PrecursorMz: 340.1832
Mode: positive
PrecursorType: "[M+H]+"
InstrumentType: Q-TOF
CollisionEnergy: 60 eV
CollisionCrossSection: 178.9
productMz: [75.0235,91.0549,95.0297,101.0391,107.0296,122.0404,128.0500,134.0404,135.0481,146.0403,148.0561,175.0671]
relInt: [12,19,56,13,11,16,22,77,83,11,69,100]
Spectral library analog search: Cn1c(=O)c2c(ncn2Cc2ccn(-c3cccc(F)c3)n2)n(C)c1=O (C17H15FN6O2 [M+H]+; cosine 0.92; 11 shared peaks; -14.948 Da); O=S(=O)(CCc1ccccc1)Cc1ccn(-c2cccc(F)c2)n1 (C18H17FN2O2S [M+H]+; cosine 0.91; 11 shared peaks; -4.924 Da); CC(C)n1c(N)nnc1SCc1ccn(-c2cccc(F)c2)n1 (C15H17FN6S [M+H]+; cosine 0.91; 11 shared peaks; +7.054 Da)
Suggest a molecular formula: C20H22FN3O
Identify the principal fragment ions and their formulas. 175.0671 C10H8FN2+; 128.0500 C9H6N+; 95.0297 C6H4F+
What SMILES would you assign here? CN(Cc1ccn(-c2cccc(F)c2)n1)C(CO)Cc1ccccc1
